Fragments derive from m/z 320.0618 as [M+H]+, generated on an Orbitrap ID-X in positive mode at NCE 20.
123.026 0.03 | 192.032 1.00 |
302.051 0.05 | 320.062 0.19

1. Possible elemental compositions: C15H14ClN3OS (-0.3 ppm), C14H16Cl2FNO2 (+1.0 ppm), C11H4F3N9 (+1.1 ppm), C12H9N5O6 (-2.4 ppm), C12H15ClFN3O2S (-3.9 ppm); 32 CHNOPSFCl formulas within 5 ppm
2. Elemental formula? C15H14ClN3OS
3. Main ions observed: 302.051 C15H13ClN3S+, 192.032 C9H7ClN3+
4. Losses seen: H2O (water) to 302.051
5. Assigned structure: n1cnc2ccc(Cl)cc2c1NCCC(O)c1ccsc1
